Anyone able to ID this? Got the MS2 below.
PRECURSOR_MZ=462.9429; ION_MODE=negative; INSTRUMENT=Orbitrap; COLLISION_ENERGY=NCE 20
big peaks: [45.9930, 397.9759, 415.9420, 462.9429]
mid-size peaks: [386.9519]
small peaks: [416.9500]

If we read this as [M-H]-, the neutral should be 462.9429 + 1.0073 = 463.9502 Da.
Mass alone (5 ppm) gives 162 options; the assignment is C13H4Cl2F6N4O4, error -2.6 ppm, RDBE 10.
The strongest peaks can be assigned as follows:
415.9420 C13H2Cl2F6N3O2-, loss of HNO2
397.9759 C13H3ClF6N3O3-, loss of ClNO
386.9519 C13H3Cl2F6N2O-, loss of N2O3
45.9930 NO2-, loss of C13H3Cl2F6N3O2
How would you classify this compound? Benzenoids > Benzene and substituted derivatives > Trifluoromethylbenzenes
Answer: Fluazinam; C13H4Cl2F6N4O4; O=[N+]([O-])c1cc(C(F)(F)F)c(Cl)c([N+](=O)[O-])c1Nc1ncc(C(F)(F)F)cc1Cl
